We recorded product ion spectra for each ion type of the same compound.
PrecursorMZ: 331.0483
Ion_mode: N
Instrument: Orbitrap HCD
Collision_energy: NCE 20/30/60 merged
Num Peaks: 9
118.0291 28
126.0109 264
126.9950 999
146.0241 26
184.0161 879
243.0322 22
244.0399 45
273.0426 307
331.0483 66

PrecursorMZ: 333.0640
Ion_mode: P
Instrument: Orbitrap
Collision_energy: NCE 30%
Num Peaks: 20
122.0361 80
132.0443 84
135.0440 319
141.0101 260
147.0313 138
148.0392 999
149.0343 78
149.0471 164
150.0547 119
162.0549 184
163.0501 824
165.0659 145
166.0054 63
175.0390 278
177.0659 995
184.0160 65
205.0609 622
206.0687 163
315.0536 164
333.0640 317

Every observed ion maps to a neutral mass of 332.0556 from 331.0483 as [M-H]-; 332.0567 from 333.0640 as [M+H]+.
Neutral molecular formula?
C16H13ClN2O4
Major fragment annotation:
from the [M+H]+ precursor, 205.0609 C10H9N2O3+; 177.0659 C9H9N2O2+; 163.0501 C8H7N2O2+; 148.0392 C8H6NO2+; 135.0440 C8H7O2+
Q: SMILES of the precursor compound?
O=C(COc1cccc(Cl)c1)NN=Cc1ccc2c(c1)OCO2
